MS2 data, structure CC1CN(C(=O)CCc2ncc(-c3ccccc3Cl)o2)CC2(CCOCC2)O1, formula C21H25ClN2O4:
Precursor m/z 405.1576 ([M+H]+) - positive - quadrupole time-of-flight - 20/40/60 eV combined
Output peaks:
405.1592|100.0[C21H26ClN2O4+]  387.1487|15.7[C21H24ClN2O3+]  291.0906|3.2[C15H16ClN2O2+]  234.0328|90.4  206.0378|6.3[C11H9ClNO+]
192.0219|49.3[C10H7ClNO+]  151.0319|5.1  137.0163|56.0
CCS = 203.7
